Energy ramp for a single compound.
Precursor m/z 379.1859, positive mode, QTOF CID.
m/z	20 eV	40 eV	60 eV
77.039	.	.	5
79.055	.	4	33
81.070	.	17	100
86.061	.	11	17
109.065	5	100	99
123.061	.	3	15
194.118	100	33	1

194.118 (C11H16NO2+) is most intense at low collision energy but is overtaken by 81.070 (C6H9+) at high collision energy.
Q: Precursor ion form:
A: [M+H]+
Q: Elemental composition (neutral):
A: C20H27FN2O2S
Q: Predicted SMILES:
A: c1c(F)ccc(CNC(=O)C2CCCCC2N2CCCC2=O)c1CSC
